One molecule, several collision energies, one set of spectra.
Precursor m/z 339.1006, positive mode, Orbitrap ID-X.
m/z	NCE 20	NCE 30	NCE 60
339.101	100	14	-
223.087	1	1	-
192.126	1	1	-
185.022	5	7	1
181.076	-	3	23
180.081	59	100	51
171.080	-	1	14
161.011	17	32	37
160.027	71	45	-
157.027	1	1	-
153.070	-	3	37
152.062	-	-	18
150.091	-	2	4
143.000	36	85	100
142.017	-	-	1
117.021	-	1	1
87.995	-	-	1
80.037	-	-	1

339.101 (C18H16ClN4O+) rules the low-energy spectrum, and 143.000 (C5H4ClN2O+) rules the high-energy one.
adduct: [M+H]+
fragments: 181.076 C12H9N2+; 180.081 C13H10N+; 160.027 C5H7ClN3O+; 153.070 C12H9+; 152.062 C12H8+; 143.000 C5H4ClN2O+
formula: C18H15ClN4O
smiles: Cn1cc(Cl)c(C(=O)NN=Cc2ccc3c4c(cccc24)CC3)n1
